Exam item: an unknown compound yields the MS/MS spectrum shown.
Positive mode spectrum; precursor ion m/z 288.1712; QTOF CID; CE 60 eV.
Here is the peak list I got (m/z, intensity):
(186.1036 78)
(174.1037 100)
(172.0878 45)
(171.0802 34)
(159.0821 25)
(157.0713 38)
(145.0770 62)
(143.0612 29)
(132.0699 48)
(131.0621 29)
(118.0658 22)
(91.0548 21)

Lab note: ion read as [M+H]+, so M = 288.1712 - 1.0073 = 287.1639 Da.
At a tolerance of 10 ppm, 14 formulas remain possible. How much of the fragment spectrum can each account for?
C7H23FN7O2P +1.5 ppm, 77%
C16H21N3O2 +1.9 ppm, 78%
C13H22FN3O3 -2.1 ppm, 23%
C9H18FN9O +7.3 ppm, 78%
Equal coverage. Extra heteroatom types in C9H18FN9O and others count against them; C16H21N3O2 stands (+1.9 ppm, RDBE 8).
Here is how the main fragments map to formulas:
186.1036 C11H12N3+, loss of C5H10O2
174.1037 C10H12N3+, loss of C6H10O2
172.0878 C10H10N3+, loss of C6H12O2
145.0770 C9H9N2+, loss of C7H13NO2
143.0612 C9H7N2+, loss of C7H15NO2
131.0621 C8H7N2+, loss of C8H15NO2
In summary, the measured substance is Cc1ccc2ncnc(N(C)CC3(O)CCOCC3)c2c1, of composition C16H21N3O2.
